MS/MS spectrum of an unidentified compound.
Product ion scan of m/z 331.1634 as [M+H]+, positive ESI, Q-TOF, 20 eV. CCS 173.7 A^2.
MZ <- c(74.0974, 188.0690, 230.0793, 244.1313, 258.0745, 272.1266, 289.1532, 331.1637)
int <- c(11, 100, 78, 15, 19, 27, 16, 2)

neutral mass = 330.1555
precursor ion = C16H22F3N2O2+
neutral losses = C2H2O (ketene) to 289.1532
formula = C16H21F3N2O2
groups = amide; benzene ring; trifluoromethyl
smiles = CC(=O)NC(C)(C(=O)NCC(C)C)c1cccc(C(F)(F)F)c1
